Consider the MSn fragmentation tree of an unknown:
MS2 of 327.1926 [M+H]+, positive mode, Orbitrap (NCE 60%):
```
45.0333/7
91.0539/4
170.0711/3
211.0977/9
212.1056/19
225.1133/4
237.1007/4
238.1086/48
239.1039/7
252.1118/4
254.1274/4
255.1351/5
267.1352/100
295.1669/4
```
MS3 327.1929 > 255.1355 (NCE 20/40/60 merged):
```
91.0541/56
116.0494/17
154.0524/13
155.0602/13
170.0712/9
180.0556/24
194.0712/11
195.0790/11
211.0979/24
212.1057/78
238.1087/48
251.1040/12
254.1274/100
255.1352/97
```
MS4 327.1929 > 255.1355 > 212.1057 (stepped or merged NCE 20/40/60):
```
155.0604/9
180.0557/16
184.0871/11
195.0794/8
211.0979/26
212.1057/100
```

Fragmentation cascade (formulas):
C17H23N6O+ -(C4H8O)-> C13H15N6+ -(CH3N2)-> C12H12N4+
Formula: C17H22N6O
Smiles: COCCCNc1nc(Nc2ccccc2C)c2cnn(C)c2n1
